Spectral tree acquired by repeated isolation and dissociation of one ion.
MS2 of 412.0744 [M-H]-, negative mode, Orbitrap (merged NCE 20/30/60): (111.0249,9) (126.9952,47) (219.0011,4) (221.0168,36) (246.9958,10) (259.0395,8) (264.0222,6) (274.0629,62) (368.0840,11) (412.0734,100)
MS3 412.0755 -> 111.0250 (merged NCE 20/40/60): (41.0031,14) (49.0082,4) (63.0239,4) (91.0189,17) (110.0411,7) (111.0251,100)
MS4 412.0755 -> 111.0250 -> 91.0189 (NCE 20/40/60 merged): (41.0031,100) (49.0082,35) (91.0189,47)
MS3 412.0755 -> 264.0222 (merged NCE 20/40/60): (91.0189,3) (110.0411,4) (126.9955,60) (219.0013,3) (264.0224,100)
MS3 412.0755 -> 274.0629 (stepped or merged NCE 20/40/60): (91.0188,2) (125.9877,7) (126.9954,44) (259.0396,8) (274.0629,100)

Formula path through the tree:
C22H16ClFNO4- -(C16H12ClNO3)-> C6H4FO- -(FH)-> C6H3O-
C22H16ClFNO4- -(C6H9FO3)-> C16H7ClNO-
C22H16ClFNO4- -(C7H3FO2)-> C15H13ClNO2-
Question: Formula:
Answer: C22H17ClFNO4
Question: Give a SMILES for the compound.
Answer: CC(NC(=O)c1cc(Cl)ccc1Oc1ccc(F)cc1)c1ccc(C(=O)O)cc1
